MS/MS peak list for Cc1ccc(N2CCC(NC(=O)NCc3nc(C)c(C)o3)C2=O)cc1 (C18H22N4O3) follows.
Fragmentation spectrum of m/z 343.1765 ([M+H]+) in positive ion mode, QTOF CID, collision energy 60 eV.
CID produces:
m/z	69.0336	91.0544	110.0604	118.0654	120.0814	131.0734	146.0971	174.0918
Rel. Int.	69	212	704	166	999	103	77	72
